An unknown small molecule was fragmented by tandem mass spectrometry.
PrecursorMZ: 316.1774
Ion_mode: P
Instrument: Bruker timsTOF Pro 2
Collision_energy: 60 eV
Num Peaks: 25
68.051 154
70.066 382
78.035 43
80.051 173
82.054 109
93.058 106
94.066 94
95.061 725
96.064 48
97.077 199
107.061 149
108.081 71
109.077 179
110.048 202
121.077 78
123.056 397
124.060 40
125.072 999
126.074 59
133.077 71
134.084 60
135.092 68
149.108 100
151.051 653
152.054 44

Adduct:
[M+H]+
Identify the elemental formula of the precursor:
C16H22N5O2+
Which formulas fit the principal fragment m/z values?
151.051 C7H7N2O2+; 125.072 C6H9N2O+; 123.056 C6H7N2O+; 109.077 C6H9N2+; 97.077 C5H9N2+; 95.061 C5H7N2+; 80.051 C5H6N+; 70.066 C4H8N+
Product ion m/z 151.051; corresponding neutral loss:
C9H15N3
Substructure-indicative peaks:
70.066 = pyrrolinium (proline/pyrrolidine immonium)
Top-ranked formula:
C16H21N5O2
What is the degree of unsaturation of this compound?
9
What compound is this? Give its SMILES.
C(=O)(Nc1cccn(C)c1=O)N1CCCC1c1c(C)n[nH]c1C
